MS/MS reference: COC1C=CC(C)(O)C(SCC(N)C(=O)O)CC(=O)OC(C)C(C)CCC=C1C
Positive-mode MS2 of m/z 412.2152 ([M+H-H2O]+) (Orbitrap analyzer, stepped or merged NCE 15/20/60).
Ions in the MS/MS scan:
Medium [5-30%]: 55.054 / 157.101 / 199.148. Strong [>30%]: 119.085 / 217.159 / 259.169 [C17H23O2+] / 291.196 [C18H27O3+] / 380.190 [C20H30NO4S+].
